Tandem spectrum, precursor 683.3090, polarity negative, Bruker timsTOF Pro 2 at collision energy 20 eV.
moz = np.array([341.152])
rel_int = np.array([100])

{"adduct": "[2M-H]-", "formula": "C19H22N2O4", "fragments": "341.152 C19H21N2O4-"}
